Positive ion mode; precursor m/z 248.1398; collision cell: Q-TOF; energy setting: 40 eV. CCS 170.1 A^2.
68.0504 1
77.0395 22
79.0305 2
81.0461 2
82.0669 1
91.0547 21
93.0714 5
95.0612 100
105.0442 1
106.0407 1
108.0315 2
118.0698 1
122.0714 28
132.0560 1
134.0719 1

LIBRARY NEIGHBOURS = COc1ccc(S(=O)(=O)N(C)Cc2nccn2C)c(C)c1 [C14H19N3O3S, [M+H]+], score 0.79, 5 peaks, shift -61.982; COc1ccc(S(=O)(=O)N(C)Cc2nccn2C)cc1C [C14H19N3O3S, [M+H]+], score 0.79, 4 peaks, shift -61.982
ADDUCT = [M+H]+
FORMULA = C13H17N3O2
PRECURSOR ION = C13H18N3O2+
SMILES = COC1CC(NC(=O)c2ccncn2)C12CCC2
